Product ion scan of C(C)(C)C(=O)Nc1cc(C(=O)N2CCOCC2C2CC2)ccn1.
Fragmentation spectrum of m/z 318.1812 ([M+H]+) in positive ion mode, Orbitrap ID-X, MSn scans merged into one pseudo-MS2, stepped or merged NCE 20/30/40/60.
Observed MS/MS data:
+++ (30-100%): 94.0525, 136.0869, 164.0819, 234.1238. ++ (5-30%): 65.0386, 67.0416, 92.0494, 93.0447, 95.0604, 108.0682, 109.0760, 121.0646, 137.0709, 165.0659, 191.0814, 216.1132, 235.1079, 248.1394, 318.1813. + (0-5%): 119.0604.
